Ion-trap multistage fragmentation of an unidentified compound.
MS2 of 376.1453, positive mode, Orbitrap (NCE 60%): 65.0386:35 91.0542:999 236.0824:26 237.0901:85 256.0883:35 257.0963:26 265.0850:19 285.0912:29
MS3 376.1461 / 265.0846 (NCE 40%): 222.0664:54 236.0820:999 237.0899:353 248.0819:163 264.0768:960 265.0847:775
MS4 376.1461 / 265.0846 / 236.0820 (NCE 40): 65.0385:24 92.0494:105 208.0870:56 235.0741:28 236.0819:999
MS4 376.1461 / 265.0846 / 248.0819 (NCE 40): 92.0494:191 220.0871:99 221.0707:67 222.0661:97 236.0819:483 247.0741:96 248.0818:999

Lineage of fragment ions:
C22H19FN3O2+, minus C7H8F gives C15H11N3O2+, minus CHO gives C14H10N3O+
C22H19FN3O2+, minus C7H8F gives C15H11N3O2+, minus HO gives C15H10N3O+
How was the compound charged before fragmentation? [M+H]+. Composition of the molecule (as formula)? C22H18FN3O2. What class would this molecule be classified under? Benzodiazines. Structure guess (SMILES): Cc1cc(F)c(Nc2ncnc3cc(OCc4ccccc4)ccc23)cc1O.
